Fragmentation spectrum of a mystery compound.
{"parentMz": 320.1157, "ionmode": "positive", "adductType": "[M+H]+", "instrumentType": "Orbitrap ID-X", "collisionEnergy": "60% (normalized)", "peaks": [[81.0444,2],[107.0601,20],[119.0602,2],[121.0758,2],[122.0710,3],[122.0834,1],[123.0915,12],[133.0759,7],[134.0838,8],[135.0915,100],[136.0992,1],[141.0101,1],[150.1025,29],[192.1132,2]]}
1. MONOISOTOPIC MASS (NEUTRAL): 319.1088
2. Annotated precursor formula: C16H19ClN3O2+
3. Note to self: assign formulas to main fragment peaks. 150.1025 C8H12N3+, 135.0915 C8H11N2+, 134.0838 C8H10N2+, 123.0915 C7H11N2+, 107.0601 C6H7N2+
4. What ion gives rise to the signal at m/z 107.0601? C6H7N2+
5. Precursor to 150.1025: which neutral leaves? C8H7ClO2
6. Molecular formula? C16H18ClN3O2
7. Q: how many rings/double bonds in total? 9
8. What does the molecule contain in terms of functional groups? amide; benzene ring; pyrazole; aryl chloride
9. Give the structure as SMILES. O=C(COc1ccc(Cl)cc1)NCc1cnn2c1CCCC2
